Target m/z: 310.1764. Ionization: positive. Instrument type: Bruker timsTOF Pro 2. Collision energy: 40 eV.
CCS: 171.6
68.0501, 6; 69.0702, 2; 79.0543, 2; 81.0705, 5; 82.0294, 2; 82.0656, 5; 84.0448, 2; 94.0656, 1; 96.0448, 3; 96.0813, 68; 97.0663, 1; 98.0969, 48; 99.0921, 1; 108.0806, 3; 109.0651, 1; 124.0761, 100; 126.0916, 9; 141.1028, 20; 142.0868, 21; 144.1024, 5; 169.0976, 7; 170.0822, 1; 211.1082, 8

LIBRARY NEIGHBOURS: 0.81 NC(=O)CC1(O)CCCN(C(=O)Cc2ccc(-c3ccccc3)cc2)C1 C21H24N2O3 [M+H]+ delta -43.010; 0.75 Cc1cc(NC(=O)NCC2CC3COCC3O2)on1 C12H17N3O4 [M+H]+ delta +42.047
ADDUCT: [M+H]+
NEUTRAL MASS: 309.1689
FORMULA: C15H23N3O4
SMILES: CC1CC(C(=O)O)CN(C(=O)NC2CC(=O)N(C3CC3)C2)C1
